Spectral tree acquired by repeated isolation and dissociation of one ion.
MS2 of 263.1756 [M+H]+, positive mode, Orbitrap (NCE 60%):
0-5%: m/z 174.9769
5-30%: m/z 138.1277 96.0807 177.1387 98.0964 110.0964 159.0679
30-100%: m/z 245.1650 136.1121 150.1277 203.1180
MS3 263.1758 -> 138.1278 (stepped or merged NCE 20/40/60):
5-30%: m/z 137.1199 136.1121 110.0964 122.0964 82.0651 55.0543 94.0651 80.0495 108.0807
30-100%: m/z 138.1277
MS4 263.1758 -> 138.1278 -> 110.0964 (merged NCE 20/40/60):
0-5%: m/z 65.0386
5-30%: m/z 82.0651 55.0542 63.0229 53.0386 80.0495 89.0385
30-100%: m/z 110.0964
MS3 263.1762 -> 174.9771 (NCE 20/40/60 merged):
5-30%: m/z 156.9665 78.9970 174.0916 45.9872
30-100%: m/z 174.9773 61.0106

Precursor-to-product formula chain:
C15H23N2O2+ -(C6H7NO2)-> C9H16N+ -(C2H4)-> C7H12N+
Question: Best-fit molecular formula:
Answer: C15H22N2O2
Question: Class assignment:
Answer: Alkaloids and derivatives > Lupin alkaloids > Matrine alkaloids
Question: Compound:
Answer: Oxysophocarpine
Question: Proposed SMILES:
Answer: O=C1C=CCC2C3CCC[N+]4([O-])CCCC(CN12)C34
Question: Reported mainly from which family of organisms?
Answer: Fabaceae
